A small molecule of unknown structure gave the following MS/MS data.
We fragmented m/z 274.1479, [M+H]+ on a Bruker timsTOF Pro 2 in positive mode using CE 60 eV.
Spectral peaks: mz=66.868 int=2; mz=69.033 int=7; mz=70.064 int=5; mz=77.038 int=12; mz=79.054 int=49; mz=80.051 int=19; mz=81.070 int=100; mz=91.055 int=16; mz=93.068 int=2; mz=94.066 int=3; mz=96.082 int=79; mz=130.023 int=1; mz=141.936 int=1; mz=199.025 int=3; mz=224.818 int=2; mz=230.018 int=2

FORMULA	C13H23NO3S
SMILES	O=S(=O)(NC1CC1C1CCCCC1)C1CCOC1
